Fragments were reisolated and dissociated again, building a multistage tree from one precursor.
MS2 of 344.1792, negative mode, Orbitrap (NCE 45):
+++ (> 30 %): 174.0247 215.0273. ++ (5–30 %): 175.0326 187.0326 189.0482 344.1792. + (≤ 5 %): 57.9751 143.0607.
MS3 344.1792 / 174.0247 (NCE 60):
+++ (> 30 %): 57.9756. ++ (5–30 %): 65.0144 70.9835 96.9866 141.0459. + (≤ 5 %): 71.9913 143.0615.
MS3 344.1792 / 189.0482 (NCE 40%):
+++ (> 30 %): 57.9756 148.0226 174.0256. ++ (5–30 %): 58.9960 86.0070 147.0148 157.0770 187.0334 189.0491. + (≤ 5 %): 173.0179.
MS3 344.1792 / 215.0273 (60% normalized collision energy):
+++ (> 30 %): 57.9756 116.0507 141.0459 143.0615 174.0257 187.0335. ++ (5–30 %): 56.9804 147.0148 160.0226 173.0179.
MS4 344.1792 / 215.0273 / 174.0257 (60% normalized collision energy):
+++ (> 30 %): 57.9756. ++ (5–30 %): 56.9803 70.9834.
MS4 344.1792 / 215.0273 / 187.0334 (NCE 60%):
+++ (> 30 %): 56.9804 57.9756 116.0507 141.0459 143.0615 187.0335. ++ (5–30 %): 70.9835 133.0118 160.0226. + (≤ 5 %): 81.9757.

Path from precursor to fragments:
C19H26N3OS-, minus C10H20NO gives C9H6N2S-
C19H26N3OS-, minus C9H17NO gives C10H9N2S-
C19H26N3OS-, minus C8H19N gives C11H7N2OS-, minus C2HO gives C9H6N2S-
C19H26N3OS-, minus C8H19N gives C11H7N2OS-, minus CO gives C10H7N2S-
Q: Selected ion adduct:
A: [M-H]-
Q: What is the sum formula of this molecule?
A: C19H27N3OS
Q: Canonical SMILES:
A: CC(C)(C)CC(C)(C)NC(=O)CSc1ncc(-c2ccccc2)[nH]1
